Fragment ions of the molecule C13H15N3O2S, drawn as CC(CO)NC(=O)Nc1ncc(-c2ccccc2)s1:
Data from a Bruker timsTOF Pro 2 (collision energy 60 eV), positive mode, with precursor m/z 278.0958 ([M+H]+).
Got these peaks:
91.0547: 100, 106.0655: 10, 117.0577: 8, 123.0268: 8, 134.0192: 9, 135.0269: 25, 150.0376: 8, 177.0482: 9
